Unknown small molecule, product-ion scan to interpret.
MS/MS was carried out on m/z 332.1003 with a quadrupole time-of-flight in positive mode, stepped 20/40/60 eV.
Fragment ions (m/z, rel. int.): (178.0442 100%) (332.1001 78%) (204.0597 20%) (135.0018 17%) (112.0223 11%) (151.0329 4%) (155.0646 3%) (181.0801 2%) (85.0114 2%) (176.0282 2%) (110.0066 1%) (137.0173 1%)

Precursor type [M+H]+; M(neutral) = 332.1003 - 1.0073 = 331.0930 Da.
Taking C15H17N5S2 from the 69 candidates at 10 ppm (+1.5 ppm error, RDBE 10).
What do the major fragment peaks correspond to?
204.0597 C10H10N3S+, loss of C5H8N2S
178.0442 C8H8N3S+, loss of C7H10N2S
155.0646 C7H11N2S+, loss of C8H7N3S
151.0329 C7H7N2S+, loss of C8H11N3S
135.0018 C6H3N2S+, loss of C9H15N3S
112.0223 C5H6NS+, loss of C10H12N4S
Fragmentation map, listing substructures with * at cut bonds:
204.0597 *CCN(CC*)c1ncnc2sccc12
135.0018 *c1ncnc2sccc12
112.0223 *CCc1cscn1
Which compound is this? 1-[2-(1,3-thiazol-4-yl)ethyl]-4-{thieno[2,3-d]pyrimidin-4-yl}piperazine, C15H17N5S2, SMILES c1nc(N2CCN(CCc3cscn3)CC2)c2ccsc2n1.
